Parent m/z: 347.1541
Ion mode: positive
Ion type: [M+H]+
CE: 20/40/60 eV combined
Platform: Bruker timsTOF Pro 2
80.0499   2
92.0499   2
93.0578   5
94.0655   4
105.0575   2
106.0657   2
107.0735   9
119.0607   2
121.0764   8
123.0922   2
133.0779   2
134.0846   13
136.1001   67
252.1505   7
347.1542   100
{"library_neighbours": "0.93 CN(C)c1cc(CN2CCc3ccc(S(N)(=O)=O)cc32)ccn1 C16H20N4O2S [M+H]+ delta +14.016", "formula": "C17H22N4O2S", "fragments": "252.1505 C16H18N3+, 136.1001 C8H12N2+, 134.0846 C8H10N2+, 121.0764 C7H9N2+, 94.0655 C6H8N+, 93.0578 C6H7N+", "smiles": "CNS(=O)(=O)c1ccc2c(c1)N(Cc1ccnc(N(C)C)c1)CC2", "name": "1-{[2-(dimethylamino)pyridin-4-yl]methyl}-N-methyl-2,3-dihydro-1H-indole-6-sulfonamide"}
